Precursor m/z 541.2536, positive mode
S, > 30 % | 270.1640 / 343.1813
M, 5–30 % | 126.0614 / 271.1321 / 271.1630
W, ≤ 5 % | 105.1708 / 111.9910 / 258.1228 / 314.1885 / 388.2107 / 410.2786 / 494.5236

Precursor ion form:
[2M+H]+
Best-fit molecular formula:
C13H14N6O
Formula, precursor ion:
C26H29N12O2+
Contained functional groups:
amide, pyridine, imidazole
Substance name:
N-[2-(1H-imidazol-1-yl)ethyl]-3-methyl-3H-imidazo[4,5-b]pyridine-6-carboxamide
Structure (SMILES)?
Cn1cnc2cc(C(=O)NCCn3ccnc3)cnc21
Instrument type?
Bruker timsTOF Pro 2
Collision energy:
20 eV
Collision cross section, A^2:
217.8
